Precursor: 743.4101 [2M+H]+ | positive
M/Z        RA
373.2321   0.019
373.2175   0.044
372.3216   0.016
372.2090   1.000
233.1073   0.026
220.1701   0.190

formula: C21H26FN3O2
smiles: O=C(NC1CCC(Nc2nc3cc(F)ccc3o2)CC1)C12CCC(CC1)C2
instrument: Bruker timsTOF Pro 2
collision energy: 40 eV
ccs: 287.3
